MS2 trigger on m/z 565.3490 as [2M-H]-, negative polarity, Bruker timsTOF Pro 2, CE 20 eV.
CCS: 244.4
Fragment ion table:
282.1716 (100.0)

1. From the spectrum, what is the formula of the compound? C15H25NO4
2. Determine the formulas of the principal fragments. 282.1716 C15H24NO4-
